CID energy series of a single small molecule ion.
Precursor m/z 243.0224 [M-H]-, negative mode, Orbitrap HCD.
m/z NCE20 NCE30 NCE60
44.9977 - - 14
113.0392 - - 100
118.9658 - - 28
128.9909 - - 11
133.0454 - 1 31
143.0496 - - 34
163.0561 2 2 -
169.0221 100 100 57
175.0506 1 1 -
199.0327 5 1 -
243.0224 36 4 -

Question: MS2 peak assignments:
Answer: 169.0221 C9H7ClF-; 143.0496 C10H7O-; 133.0454 C9H6F-; 128.9909 C6H3ClF-; 44.9977 CHO2-
Question: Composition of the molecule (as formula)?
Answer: C11H10ClFO3
Question: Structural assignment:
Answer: O=C(O)C1CCOC1c1ccc(Cl)c(F)c1
